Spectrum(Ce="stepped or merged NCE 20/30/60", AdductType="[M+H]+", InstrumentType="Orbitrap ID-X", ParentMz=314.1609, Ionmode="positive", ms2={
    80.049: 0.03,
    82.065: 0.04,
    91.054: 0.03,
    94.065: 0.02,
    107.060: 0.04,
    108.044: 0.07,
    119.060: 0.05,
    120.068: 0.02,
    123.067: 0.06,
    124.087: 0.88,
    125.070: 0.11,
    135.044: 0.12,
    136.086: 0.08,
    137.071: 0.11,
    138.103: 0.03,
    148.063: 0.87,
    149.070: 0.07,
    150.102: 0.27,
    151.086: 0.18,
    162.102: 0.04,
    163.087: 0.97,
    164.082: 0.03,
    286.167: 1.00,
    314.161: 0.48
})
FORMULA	C16H19N5O2
SMILES	COc1cc(N2CCN(c3nc(C)cc(C)n3)CC2=O)ccn1
NAME	4-(4,6-Dimethylpyrimidin-2-yl)-1-(2-methoxypyridin-4-yl)piperazin-2-one
